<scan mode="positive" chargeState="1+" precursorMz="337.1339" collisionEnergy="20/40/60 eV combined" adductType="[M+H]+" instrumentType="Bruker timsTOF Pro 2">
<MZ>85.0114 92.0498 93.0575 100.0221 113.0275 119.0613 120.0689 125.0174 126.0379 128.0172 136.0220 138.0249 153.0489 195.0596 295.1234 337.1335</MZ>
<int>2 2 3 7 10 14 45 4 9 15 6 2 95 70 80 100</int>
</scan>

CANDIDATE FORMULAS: C15H20N4O3S (+3.0 ppm), C13H22F5O2P (-3.4 ppm), C18H16F4N2 (+4.9 ppm), C8H23ClFN6O3P (+7.3 ppm), C10H18F2N8OS (-7.8 ppm); 63 CHNOPSFCl formulas within 10 ppm
FORMULA: C15H20N4O3S
FRAGMENTS: 295.1234 C13H19N4O2S+, 195.0596 C9H11N2OS+, 153.0489 C7H9N2S+, 136.0220 C7H6NS+, 100.0221 C4H6NS+
NEUTRAL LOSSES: C2H2O (ketene) to 295.1234
SMILES: CC(=O)N(c1nc(Cn2c(C(C)(C)C)noc2=O)cs1)C1CC1
